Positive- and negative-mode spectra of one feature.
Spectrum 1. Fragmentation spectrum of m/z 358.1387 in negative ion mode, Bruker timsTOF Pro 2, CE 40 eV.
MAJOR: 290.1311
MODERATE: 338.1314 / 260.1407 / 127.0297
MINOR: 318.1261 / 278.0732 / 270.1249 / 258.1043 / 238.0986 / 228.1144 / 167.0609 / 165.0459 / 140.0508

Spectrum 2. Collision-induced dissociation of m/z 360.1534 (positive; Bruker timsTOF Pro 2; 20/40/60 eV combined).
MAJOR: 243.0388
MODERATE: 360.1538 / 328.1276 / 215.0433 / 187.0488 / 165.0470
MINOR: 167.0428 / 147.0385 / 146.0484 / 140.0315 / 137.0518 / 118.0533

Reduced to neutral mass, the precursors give 359.1460 from 358.1387 as [M-H]-, 359.1461 from 360.1534 as [M+H]+.
1. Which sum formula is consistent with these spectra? C16H20F3N3O3
2. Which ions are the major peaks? from the [M+H]+ precursor, 328.1276 C15H17F3N3O2+, 243.0388 C10H6F3N2O2+, 215.0433 C9H6F3N2O+, 187.0488 C8H6F3N2+
3. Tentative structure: FC(F)(F)Cn1c(=O)[nH]c2cc(C(=O)N(CC)CC(C)OC)ccc21
